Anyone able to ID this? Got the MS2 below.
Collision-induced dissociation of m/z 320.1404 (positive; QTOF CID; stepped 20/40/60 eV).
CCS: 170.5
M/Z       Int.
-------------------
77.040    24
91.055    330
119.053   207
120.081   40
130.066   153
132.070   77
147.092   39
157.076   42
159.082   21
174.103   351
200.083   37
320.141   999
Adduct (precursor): [M+H]+. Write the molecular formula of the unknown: C19H17N3O2. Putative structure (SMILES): Cc1cnn(-c2ccccc2)c1NC(=O)C1COc2ccccc21.
